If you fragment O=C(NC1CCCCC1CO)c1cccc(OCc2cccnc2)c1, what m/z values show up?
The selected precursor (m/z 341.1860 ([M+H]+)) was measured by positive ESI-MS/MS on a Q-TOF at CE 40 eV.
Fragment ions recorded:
mz;Relative intensity;Annotation
92.0501;19;C6H6N+
93.0578;16;C6H7N+
95.0861;9;C7H11+
129.0699;3;
156.0812;22;C11H10N+
184.0761;17;C12H10NO+
212.0711;100;C13H10NO2+
230.0817;3;
